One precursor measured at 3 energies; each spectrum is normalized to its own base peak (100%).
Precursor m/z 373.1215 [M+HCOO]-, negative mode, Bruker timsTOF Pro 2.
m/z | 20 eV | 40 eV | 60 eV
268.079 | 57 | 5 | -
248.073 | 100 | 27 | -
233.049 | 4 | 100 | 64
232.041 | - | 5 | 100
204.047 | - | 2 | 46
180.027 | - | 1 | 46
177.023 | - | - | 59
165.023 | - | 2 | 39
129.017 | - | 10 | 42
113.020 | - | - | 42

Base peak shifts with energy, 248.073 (C13H11FNO3-) first, then 232.041 (C12H7FNO3-) at the top of the ramp.
FRAGMENTS: 268.079 C13H12F2NO3-; 248.073 C13H11FNO3-; 232.041 C12H7FNO3-; 180.027 C9H4F2NO-; 165.023 C8H4FNO2-; 129.017 C6H3F2O-
FORMULA: C15H18F2N2O4
SMILES: O=C(c1c(F)ccc(F)c1OC)N1CCCC(O)(CC(N)=O)C1
